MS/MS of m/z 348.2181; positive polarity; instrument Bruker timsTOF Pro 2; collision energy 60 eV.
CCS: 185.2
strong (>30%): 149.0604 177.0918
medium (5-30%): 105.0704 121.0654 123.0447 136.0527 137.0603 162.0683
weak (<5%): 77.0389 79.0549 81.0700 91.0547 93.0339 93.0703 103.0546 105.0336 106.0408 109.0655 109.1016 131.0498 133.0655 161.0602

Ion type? [M+H]+
Formula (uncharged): C20H29NO4
Structure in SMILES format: CC1(C)CC(NC(=O)C(C)(C)c2ccc3c(c2)OCCO3)C(C)(C)O1
Record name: 2-(2,3-dihydro-1,4-benzodioxin-6-yl)-2-methyl-N-(2,2,5,5-tetramethyloxolan-3-yl)propanamide
